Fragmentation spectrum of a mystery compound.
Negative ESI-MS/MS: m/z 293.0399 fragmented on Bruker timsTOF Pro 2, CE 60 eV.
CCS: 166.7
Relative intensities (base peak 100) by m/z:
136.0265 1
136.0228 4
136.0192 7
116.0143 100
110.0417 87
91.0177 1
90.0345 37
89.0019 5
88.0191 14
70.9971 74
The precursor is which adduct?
[M-H]-
Precursor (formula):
C13H10FN2O3S-
From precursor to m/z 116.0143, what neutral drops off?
C6H8FNO2S
Candidate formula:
C13H11FN2O3S
Predicted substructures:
carboxylic acid, amide, benzene ring, thiazole, aryl fluoride
Name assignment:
2-fluoro-4-[2-(2-methyl-1,3-thiazol-4-yl)acetamido]benzoic acid
Which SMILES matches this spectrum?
Cc1nc(CC(=O)Nc2ccc(C(=O)O)c(F)c2)cs1
